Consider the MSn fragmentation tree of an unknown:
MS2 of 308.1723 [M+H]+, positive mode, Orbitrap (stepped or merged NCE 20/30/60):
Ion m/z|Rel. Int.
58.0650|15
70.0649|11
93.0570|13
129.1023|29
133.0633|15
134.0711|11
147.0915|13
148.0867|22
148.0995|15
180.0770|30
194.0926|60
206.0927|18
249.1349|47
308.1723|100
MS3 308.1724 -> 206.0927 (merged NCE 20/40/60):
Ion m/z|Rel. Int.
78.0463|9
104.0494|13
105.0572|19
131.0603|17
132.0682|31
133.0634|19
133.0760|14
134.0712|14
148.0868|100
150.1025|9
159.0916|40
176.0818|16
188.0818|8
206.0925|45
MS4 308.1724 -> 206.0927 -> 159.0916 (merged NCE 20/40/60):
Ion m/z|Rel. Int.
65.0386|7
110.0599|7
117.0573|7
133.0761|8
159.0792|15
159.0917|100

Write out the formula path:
C14H22N5O3+ -(C4H10N2O)-> C10H12N3O2+ -(HNO2)-> C10H11N2+
1. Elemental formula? C14H21N5O3
2. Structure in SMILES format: CNC(=O)CN1CCCN(c2nccc(C)c2[N+](=O)[O-])CC1
